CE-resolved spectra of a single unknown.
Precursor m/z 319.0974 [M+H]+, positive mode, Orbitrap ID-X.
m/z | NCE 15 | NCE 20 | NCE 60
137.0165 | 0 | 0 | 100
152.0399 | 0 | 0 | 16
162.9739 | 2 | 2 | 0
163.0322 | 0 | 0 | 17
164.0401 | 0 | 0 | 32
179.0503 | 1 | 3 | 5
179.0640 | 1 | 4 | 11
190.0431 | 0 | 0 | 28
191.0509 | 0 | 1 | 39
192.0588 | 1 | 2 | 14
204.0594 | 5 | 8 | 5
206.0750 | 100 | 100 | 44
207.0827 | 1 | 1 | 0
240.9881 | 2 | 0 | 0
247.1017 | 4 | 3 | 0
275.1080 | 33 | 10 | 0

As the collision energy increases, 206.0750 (C10H12N3S+) gives way to 137.0165 (C6H5N2S+) as the dominant ion.
Formula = C13H14N6O2S
Smiles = OC(=O)c1cn(CCNc2ncnc3sc(CC)cc23)nn1
